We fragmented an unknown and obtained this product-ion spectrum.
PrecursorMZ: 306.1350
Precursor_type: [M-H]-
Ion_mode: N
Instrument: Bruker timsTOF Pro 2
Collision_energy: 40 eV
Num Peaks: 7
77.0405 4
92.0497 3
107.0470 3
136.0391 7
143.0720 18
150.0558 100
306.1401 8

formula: C16H21NO5
smiles: COc1ccccc1C(=O)NCC(C(=O)O)C1CCOCC1
